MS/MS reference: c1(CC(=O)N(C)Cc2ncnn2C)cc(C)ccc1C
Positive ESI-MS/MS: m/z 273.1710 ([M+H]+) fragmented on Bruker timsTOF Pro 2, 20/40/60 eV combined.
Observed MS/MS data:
<77.0387, 6> (C6H5+)
<79.0541, 2>
<84.0557, 100> (C3H6N3+)
<91.0544, 22> (C7H7+)
<93.0698, 2> (C7H9+)
<103.0543, 5> (C8H7+)
<104.0620, 5> (C8H8+)
<115.0543, 3> (C9H7+)
<117.0703, 5> (C9H9+)
<119.0859, 89> (C9H11+)
<127.0983, 87> (C5H11N4+)
<273.1712, 7> (C15H21N4O+)
CCS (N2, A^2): 164.0
